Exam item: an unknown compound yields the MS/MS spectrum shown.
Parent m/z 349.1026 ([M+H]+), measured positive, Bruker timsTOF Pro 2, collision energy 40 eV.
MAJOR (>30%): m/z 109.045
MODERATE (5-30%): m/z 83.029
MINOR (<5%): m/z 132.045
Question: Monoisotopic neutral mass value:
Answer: 348.0944
Question: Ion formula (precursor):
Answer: C17H18FN2O3S+
Question: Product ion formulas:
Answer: 109.045 C7H6F+
Question: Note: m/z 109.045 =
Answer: C7H6F+
Question: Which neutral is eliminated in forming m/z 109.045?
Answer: C10H12N2O3S
Question: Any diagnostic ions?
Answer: 109.045 = fluorobenzyl
Question: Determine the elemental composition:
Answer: C17H17FN2O3S
Question: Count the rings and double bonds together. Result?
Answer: 10
Question: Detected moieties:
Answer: sulfonamide, benzene ring, aryl fluoride
Question: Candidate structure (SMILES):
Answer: CCN(Cc1cccc(F)c1)S(=O)(=O)Cc1noc2ccccc12
